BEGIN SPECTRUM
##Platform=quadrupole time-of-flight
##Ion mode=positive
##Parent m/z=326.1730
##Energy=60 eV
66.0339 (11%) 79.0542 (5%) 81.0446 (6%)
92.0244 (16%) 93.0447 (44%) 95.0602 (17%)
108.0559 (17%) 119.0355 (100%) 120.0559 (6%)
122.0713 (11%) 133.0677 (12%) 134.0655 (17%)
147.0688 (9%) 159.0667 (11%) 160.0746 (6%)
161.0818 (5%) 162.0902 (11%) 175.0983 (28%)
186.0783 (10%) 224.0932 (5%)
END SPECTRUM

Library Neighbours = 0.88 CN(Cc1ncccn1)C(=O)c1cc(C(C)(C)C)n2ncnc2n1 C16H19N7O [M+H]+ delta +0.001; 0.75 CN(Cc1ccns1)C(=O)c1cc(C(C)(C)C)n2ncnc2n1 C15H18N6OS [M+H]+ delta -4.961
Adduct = [M+H]+
Formula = C16H19N7O
Fragments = 175.0983 C9H11N4+, 119.0355 C5H3N4+, 108.0559 C5H6N3+, 95.0602 C5H7N2+, 93.0447 C5H5N2+
Groups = amide, pyrimidine
Smiles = c1cnc(CN(C)C(=O)c2cc(C(C)(C)C)n3ncnc3n2)cn1
